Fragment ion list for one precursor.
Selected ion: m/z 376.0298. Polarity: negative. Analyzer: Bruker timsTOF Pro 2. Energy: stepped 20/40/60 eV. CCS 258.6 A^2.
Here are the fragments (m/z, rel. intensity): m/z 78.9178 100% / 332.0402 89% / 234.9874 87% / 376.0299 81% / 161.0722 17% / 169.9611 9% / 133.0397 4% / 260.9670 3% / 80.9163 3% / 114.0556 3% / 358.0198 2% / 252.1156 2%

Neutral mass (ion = [M-H]-): 376.0298 + 1.0073 = 377.0371 Da.
The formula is C16H16BrN3O3 (-1.1 ppm, RDBE 10).
Annotated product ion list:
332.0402 C15H15BrN3O-, loss of carbon dioxide (CO2)
234.9874 C10H8BrN2-, loss of C6H7NO3
161.0722 C9H9N2O-, loss of C7H6BrNO2
78.9178 Br-, loss of C16H15N3O3; bromide
These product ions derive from Cc1c(C(=O)N(CC(=O)O)C2CC2)cnn1-c1ccc(Br)cc1, molecular formula C16H16BrN3O3.
